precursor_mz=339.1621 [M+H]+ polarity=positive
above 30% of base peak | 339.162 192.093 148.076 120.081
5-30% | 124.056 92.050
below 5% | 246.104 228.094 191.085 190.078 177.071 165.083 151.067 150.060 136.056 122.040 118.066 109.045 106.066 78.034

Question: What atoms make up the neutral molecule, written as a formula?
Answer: C19H19FN4O
Question: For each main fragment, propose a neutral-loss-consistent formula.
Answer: 192.093 C10H11FN3+; 148.076 C9H10NO+; 120.081 C8H10N+
Question: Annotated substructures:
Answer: amide; benzene ring; pyridine; imidazole; aryl fluoride
Question: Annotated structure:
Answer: Cn1cnc(-c2ccc(F)cc2)c1NC(=O)CCCc1ccccn1
Question: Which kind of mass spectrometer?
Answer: Bruker timsTOF Pro 2
Question: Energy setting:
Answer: 20/40/60 eV combined
Question: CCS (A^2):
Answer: 177.8
